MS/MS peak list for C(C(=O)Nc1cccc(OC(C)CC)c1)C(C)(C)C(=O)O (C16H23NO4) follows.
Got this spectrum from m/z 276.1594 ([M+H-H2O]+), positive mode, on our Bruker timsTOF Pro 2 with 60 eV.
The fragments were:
m/e	Abundance (%)	Annotation
93.034	100	C6H5O+
81.034	61	C5H5O+
108.045	58	C6H6NO+
80.049	53	C5H6N+
65.039	53	C5H5+
110.060	18	C6H8NO+
150.092	10	C9H12NO+
77.039	9	C6H5+
136.040	7	C7H6NO2+
105.070	5	C8H9+
79.053	4	C6H7+
92.049	3	C6H6N+
91.056	3	C7H7+
Collision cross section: 172.9
